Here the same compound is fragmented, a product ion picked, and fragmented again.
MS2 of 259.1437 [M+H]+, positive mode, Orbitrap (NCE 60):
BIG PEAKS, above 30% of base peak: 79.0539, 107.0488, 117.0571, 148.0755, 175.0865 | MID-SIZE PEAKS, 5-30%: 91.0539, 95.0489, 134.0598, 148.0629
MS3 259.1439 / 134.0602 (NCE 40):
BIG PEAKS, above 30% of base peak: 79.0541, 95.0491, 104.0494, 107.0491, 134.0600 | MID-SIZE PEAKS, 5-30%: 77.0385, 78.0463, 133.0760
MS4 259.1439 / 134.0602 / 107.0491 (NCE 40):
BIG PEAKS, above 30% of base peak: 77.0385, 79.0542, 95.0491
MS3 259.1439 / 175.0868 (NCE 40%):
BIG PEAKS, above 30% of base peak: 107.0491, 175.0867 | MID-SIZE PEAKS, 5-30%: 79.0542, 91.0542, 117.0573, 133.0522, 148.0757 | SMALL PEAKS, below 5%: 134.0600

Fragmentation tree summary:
C15H19N2O2+, minus C7H11NO gives C8H8NO+, minus CHN gives C7H7O+
C15H19N2O2+, minus C5H8O gives C10H11N2O+
Q: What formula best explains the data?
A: C15H18N2O2
Q: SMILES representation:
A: Cc1cccc2nc(N3CCOCC4(CC4)C3)oc12
